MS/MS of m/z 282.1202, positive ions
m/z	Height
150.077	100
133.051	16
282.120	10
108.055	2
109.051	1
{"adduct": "[M+H]+", "candidate_formulas": "C11H21ClFN3S (+0.2 ppm), C11H15N5O4 (+1.8 ppm), C14H14F3N3 (-3.8 ppm); 9 CHNOPSFCl formulas within 5 ppm", "formula": "C11H15N5O4", "class": "Purine nucleosides", "smiles": "Cc1nc(N)c2ncn(C3OC(CO)C(O)C3O)c2n1", "name": "2-Methyladenosine", "instrument": "Orbitrap ID-X", "collision_energy": "merged NCE 20/30/60"}
